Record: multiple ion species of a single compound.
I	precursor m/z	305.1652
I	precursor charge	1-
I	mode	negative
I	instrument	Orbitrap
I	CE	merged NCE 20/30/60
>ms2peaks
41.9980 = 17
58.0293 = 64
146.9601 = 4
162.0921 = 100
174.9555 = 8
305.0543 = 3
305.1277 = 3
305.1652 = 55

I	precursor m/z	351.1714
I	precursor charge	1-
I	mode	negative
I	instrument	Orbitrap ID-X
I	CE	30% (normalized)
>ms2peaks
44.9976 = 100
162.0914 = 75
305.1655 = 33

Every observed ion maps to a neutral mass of 306.1725 from 305.1652 as [M-H]-; 306.1732 from 351.1714 as [M+HCOO]-.
1. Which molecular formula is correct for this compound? C20H22N2O
2. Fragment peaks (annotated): from the [M-H]- precursor, 162.0921 C10H12NO-, 58.0293 C2H4NO-, 41.9980 CNO-
3. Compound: N-[(2-methyl-1H-indol-5-yl)methyl]-4-phenylbutanamide
4. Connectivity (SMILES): Cc1cc2cc(CNC(=O)CCCc3ccccc3)ccc2[nH]1
